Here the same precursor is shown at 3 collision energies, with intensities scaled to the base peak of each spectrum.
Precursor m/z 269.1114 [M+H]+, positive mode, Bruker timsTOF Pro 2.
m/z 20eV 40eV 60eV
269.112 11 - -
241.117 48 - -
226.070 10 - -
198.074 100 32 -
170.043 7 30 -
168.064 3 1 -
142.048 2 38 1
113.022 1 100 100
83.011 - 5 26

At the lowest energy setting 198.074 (C7H11F3NO2+) is the base peak; at the highest, 113.022 (C3H4F3O+) is.
FORMULA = C10H15F3N2O3
SMILES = CC1C(=O)NCCCN1C(=O)COCC(F)(F)F
